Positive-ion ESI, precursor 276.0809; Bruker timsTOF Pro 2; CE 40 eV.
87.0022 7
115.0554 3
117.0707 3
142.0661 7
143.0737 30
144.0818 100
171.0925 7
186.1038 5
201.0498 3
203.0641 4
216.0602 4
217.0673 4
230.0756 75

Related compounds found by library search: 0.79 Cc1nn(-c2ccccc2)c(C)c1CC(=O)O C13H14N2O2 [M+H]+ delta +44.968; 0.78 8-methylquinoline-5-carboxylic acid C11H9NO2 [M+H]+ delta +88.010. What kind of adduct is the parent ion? [M+H]+. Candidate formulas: C13H13N3O2S (+2.8 ppm), C8H13F4N3OS (+7.6 ppm), C15H11F2NO2 (-7.9 ppm), C7H13ClF3N5O (-8.9 ppm); 34 CHNOPSFCl formulas within 10 ppm. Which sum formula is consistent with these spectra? C13H13N3O2S. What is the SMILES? O=C(O)CSc1nc(-c2ccc3c(c2)CCC3)n[nH]1.
